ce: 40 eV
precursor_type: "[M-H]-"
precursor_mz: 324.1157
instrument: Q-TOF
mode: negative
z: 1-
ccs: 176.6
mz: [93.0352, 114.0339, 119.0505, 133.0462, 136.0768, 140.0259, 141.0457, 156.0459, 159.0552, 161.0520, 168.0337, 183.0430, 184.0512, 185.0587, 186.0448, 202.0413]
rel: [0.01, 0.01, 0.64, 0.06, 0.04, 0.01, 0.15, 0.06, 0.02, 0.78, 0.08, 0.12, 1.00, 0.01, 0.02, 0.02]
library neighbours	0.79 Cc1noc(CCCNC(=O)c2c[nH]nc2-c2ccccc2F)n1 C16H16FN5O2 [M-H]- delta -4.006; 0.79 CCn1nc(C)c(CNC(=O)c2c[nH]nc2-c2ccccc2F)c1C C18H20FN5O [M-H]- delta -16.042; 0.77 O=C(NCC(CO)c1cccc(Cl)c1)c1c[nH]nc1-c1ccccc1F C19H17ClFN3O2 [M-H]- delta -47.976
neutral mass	325.1227
candidate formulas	C18H16FN3O2 (+1.0 ppm), C15H20ClF4N (+2.9 ppm), C10H20F5N3OS (-5.4 ppm); 45 CHNOPSFCl formulas within 10 ppm
formula	C18H16FN3O2
smiles	CC(NC(=O)c1c[nH]nc1-c1ccccc1F)c1cccc(O)c1
